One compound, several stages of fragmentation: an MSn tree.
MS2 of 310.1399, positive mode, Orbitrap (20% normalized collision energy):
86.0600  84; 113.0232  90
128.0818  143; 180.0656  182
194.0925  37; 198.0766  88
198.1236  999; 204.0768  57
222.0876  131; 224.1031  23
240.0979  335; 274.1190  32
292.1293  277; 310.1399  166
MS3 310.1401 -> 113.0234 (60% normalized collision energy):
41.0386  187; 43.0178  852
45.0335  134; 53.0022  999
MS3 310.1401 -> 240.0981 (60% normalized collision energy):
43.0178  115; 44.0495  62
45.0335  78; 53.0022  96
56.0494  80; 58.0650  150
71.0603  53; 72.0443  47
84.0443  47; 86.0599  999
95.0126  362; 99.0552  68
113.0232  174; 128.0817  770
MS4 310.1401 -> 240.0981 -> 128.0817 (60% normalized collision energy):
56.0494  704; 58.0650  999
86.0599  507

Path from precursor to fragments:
C14H20N3O5+ -(C9H15N3O2)-> C5H5O3+
C14H20N3O5+ -(C4H6O)-> C10H14N3O4+ -(C5H4O3)-> C5H10N3O+
Q: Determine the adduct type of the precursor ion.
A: [M+H]+
Q: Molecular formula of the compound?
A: C14H19N3O5
Q: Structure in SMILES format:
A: C1(C(=O)O)(C(=O)N2CCOC(c3noc(C(C)C)n3)C2)CC1
